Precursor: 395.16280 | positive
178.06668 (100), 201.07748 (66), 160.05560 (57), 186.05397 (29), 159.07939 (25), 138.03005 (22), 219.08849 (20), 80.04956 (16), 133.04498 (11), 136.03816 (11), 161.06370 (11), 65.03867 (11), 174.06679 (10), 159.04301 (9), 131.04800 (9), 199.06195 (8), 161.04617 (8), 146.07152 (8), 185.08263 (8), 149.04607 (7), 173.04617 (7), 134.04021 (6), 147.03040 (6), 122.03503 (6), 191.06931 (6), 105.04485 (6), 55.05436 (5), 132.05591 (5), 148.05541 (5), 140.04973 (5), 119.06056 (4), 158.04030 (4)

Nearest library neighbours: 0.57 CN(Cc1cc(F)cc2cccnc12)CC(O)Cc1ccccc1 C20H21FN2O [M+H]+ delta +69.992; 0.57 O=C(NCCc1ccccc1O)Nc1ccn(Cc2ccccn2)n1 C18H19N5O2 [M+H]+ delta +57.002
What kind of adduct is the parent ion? [M+H]+
exact_mass_neutral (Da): 394.1554
Possible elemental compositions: C20H19FN6O2 (+0.4 ppm), C12H29ClF2N6S2 (+0.9 ppm), C12H29ClFN4O5P (+1.8 ppm), C27H22O3 (-3.5 ppm); 69 CHNOPSFCl formulas within 5 ppm
Provide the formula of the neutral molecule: C20H19FN6O2
What's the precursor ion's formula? C20H20FN6O2+
Assign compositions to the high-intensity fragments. 201.07748 C10H9N4O+, 160.05560 C10H7FN+, 138.03005 C5H4N3O2+
Class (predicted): Haloquinolines
Give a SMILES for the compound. O=C(NO)c1cnc(N2CC3C(C2)C3NCc2ccc3cc(F)ccc3n2)nc1
Name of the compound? Nanatinostat
Instrument: Orbitrap ID-X
Energy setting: NCE 60%
